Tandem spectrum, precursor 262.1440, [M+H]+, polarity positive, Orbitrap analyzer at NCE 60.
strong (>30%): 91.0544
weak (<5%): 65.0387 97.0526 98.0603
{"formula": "C15H19NO3", "precursor_ion": "C15H20NO3+", "smiles": "CCOC(=O)C1CCN(Cc2ccccc2)CC1=O"}
